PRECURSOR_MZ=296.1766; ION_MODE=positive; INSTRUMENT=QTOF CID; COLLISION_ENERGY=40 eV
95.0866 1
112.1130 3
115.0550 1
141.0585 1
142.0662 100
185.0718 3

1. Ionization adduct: [M+H]+
2. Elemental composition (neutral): C18H21N3O
3. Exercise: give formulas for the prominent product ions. 142.0662 C10H8N+
4. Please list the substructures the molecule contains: urea; benzene ring; pyridine; piperidine
5. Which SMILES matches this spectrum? C=CC1CCN(C(=O)NCc2cccc3cccnc23)CC1
